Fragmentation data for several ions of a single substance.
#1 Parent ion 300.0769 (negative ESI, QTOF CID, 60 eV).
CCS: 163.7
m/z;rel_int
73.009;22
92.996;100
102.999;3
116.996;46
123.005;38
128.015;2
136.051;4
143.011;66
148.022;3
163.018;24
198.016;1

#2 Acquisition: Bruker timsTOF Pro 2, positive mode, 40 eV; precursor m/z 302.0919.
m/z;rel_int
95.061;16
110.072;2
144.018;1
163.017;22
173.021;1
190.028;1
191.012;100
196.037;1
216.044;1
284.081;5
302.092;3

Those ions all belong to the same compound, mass 301.0842 from 300.0769 as [M-H]-, 301.0846 from 302.0919 as [M+H]+.
Write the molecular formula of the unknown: C13H11F4N3O
What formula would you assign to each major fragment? from the [M+H]+ precursor, 284.081 C13H10F4N3+; 191.012 C8H3F4O+; 163.017 C7H3F4+; 95.061 C5H7N2+
Please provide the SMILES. Cc1n[nH]c(C)c1NC(=O)c1ccc(F)c(C(F)(F)F)c1
